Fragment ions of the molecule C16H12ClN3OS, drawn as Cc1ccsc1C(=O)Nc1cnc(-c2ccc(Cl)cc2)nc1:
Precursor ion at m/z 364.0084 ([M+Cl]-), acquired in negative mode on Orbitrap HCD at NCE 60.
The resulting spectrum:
- peak 97.0111 100
- peak 230.0116 20
- peak 70.9954 12
